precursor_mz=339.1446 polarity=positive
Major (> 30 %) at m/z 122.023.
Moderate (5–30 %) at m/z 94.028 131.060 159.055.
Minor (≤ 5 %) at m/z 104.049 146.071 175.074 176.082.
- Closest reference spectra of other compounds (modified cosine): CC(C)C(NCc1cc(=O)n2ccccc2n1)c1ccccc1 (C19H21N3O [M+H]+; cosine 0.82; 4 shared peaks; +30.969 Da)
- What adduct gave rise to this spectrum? [M+H]+
- Composition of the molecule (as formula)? C18H18N4O3
- Proposed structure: CC(C)Oc1ccc(C(=O)NCc2nccnc2-c2ccco2)cn1
- Instrument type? Orbitrap ID-X
- Which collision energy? NCE 60
